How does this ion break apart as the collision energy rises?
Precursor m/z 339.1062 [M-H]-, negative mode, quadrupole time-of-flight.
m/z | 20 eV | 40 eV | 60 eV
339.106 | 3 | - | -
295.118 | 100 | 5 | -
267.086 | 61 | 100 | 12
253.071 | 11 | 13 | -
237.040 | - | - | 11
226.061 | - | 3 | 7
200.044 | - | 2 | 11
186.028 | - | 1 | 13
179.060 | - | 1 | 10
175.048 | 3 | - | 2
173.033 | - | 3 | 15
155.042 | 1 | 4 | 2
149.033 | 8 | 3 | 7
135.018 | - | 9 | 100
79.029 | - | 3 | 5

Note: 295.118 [C14H14F3N4-] is the top peak at low CE, replaced by 135.018 [C4H2F3N2-] once the energy is high.
Major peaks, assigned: 295.118 C14H14F3N4-; 267.086 C12H10F3N4-; 253.071 C11H8F3N4-; 237.040 C10H4F3N4-; 173.033 C7H4F3N2-; 135.018 C4H2F3N2-
What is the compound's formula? C15H15F3N4O2
SMILES: n1(C)nc(C(F)(F)F)cc1C=Cc1ncc(C(=O)O)c(C(C)C)n1
What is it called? 2-{2-[1-methyl-3-(trifluoromethyl)-1H-pyrazol-5-yl]ethenyl}-4-(propan-2-yl)pyrimidine-5-carboxylic acid
